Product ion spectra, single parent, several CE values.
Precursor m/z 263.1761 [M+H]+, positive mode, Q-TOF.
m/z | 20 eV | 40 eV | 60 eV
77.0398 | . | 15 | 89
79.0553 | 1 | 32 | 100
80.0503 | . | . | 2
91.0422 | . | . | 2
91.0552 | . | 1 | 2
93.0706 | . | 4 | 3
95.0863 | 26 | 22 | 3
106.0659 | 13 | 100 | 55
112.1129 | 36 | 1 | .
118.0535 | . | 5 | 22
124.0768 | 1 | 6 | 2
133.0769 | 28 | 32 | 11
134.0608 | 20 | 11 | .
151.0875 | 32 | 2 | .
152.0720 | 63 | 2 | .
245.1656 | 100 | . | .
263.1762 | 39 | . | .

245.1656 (C15H21N2O+) rules the low-energy spectrum, and 79.0553 (C6H7+) rules the high-energy one.
1. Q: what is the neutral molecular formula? C15H22N2O2
2. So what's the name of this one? N-(1-cyclopentyl-2-hydroxyethyl)-6-ethylpyridine-2-carboxamide
3. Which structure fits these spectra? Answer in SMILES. C1CCC(C(CO)NC(=O)c2cccc(CC)n2)C1
